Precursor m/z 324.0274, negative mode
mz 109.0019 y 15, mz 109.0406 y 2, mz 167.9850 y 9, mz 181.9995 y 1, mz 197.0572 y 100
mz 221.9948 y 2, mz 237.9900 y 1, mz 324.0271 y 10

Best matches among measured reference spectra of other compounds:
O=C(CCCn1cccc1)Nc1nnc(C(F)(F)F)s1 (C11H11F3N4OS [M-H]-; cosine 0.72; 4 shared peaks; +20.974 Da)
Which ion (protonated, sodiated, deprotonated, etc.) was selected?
[M-H]-
Give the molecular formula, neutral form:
C10H10F3N3O4S
Give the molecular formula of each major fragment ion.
167.9850 C3HF3N3S-
Predicted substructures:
ester, amide, methoxy, trifluoromethyl
Structural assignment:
COC(=O)C1CCC(C(=O)Nc2nnc(C(F)(F)F)s2)O1
Identify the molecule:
methyl (2R,5S)-5-{[5-(trifluoromethyl)-1,3,4-thiadiazol-2-yl]carbamoyl}oxolane-2-carboxylate
MS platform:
Bruker timsTOF Pro 2
Energy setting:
40 eV
CCS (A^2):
162.2
